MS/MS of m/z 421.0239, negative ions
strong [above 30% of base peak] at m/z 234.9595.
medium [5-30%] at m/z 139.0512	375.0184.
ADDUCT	[M+HCOO]-
FORMULA	C15H12ClF3N2O2S
FRAGMENTS	375.0184 C15H11ClF3N2O2S-; 234.9595 C9H3ClF3S-; 139.0512 C6H7N2O2-
NAME	1-[3-chloro-6-(trifluoromethyl)-1-benzothiophene-2-carbonyl]pyrrolidine-3-carboxamide
SMILES	NC(=O)C1CCN(C(=O)c2sc3cc(C(F)(F)F)ccc3c2Cl)C1
INSTRUMENT	Bruker timsTOF Pro 2
COLLISION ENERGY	20/40/60 eV combined
CCS	189.7
